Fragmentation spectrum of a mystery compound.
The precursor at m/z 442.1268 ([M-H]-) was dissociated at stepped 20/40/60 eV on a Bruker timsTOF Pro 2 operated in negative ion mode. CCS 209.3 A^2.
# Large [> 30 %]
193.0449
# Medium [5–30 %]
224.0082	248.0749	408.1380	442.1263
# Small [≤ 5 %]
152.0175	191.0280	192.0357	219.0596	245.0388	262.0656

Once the [M-H]- adduct is accounted for, M = 442.1268 + 1.0073 = 443.1341 Da.
Formula: C22H25N3O3S2, +0.8 ppm, RDBE 12 (one of 233 candidates at 10 ppm).
Fragment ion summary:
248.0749 C13H14NO2S-, loss of C9H10N2OS
193.0449 C9H9N2OS-, loss of C13H15NO2S
Fragment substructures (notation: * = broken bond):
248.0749 *SC(C)C(=O)NC1(CO)Cc2ccccc2C1
193.0449 *Cc1nc2sc(C)c(C)c2c(=O)[nH]1
Conclusion: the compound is Cc1sc2nc(CSC(C)C(=O)NC3(CO)Cc4ccccc4C3)[nH]c(=O)c2c1C, formula C22H25N3O3S2.
Note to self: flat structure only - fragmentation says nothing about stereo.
